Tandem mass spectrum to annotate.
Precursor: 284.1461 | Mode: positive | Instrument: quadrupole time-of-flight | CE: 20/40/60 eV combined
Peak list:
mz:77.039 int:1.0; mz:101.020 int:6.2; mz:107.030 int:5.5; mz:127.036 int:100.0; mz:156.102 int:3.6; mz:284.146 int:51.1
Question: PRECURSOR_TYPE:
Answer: [M+H]+
Question: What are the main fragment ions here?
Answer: 156.102 C8H14NO2+, 127.036 C7H5F2+, 107.030 C7H4F+
Question: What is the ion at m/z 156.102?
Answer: C8H14NO2+
Question: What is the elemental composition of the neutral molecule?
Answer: C15H19F2NO2
Question: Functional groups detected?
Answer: carboxylic acid; tertiary amine; benzene ring; piperidine; aryl fluoride
Question: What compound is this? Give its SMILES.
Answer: O=C(O)CCC1CCN(Cc2ccc(F)cc2F)CC1
